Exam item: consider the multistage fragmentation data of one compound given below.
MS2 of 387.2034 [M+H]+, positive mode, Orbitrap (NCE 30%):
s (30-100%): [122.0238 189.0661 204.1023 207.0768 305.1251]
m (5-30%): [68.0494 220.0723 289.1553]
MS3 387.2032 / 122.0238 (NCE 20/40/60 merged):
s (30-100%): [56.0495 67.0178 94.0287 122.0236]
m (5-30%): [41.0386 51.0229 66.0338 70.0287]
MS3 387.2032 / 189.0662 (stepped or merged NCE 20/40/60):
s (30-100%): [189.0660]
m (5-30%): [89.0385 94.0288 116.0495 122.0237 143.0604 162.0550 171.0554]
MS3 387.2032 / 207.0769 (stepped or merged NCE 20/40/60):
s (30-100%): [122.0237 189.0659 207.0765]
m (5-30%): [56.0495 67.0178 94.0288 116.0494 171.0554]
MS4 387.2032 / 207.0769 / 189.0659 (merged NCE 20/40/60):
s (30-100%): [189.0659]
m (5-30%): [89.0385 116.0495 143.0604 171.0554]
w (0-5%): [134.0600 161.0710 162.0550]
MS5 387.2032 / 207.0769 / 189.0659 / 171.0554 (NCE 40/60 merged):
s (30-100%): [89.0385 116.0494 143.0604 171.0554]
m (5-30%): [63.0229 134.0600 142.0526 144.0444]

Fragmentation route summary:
C20H27N4O4+, minus C14H23N3O2 gives C6H4NO2+
C20H27N4O4+, minus C10H18N2O2 gives C10H9N2O2+
C20H27N4O4+, minus C10H16N2O gives C10H11N2O3+, minus H2O gives C10H9N2O2+, minus H2O gives C10H7N2O+
formula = C20H26N4O4
smiles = CCc1nnc(C2CC(O)CN2C(=O)c2ccnc(OC3CCCCC3)c2)o1
